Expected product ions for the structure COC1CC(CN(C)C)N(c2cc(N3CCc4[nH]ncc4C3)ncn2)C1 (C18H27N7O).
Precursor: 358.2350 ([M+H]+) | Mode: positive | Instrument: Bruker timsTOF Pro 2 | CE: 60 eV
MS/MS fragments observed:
LARGE: [187.098 [C10H11N4+] 219.125 [C11H15N4O+]]
MEDIUM: [135.067 [C6H7N4+] 147.067 [C7H7N4+] 229.120 [C11H13N6+] 241.120 [C12H13N6+] 257.116 [C12H13N6O+]]
SMALL: [107.061 [C6H7N2+] 120.056 [C6H6N3+] 131.061 160.087 [C9H10N3+] 163.062 [C7H7N4O+]]
Collision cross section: 193.9
